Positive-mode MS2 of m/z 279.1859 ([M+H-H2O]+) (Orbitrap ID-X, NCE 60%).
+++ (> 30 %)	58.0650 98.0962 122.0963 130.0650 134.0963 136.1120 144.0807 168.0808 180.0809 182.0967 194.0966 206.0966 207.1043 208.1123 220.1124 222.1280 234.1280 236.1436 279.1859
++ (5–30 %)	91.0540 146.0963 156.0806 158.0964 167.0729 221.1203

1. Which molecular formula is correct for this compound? C19H24N2O
2. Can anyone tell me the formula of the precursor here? C19H23N2+
3. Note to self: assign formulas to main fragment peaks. 236.1436 C17H18N+, 220.1124 C16H14N+, 180.0809 C13H10N+, 144.0807 C10H10N+, 134.0963 C9H12N+, 130.0650 C9H8N+, 122.0963 C8H12N+, 58.0650 C3H8N+
4. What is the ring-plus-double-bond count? 9
5. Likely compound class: Alkaloids and derivatives > Eburnan-type alkaloids
6. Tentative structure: CCC12CCCN3CCc4c(n(c5ccccc45)C(O)C1)C32
7. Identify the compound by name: 14-Isoeburnamine
8. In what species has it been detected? Kopsia arborea, Kopsia officinalis and 20 more
